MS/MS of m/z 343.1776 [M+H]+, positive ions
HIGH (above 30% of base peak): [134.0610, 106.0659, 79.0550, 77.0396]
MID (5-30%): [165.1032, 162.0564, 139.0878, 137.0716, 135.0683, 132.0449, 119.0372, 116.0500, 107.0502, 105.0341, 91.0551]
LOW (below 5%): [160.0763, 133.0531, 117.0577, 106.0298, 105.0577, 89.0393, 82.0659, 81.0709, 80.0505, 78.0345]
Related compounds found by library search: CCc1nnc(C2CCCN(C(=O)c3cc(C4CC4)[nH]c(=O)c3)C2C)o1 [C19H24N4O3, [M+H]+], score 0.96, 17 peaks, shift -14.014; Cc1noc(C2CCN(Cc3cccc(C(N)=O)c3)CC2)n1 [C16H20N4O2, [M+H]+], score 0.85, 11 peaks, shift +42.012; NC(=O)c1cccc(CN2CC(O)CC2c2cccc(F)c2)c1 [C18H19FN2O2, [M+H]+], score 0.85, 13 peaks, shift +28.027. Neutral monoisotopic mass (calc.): 342.1692. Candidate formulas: C18H22N4O3 (+3.3 ppm), C17H26O7 (+7.2 ppm), C15H24ClFN6 (-9.3 ppm); 47 CHNOPSFCl formulas within 10 ppm. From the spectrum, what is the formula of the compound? C18H22N4O3. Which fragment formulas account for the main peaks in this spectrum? 165.1032 C9H13N2O+, 162.0564 C9H8NO2+, 134.0610 C8H8NO+, 116.0500 C8H6N+, 107.0502 C7H7O+, 106.0659 C7H8N+, 79.0550 C6H7+, 77.0396 C6H5+. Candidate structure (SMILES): Cc1nnc(C2CCCN(C(=O)c3cc(C4CC4)[nH]c(=O)c3)C2C)o1. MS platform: Bruker timsTOF Pro 2. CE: 60 eV. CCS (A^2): 183.6.
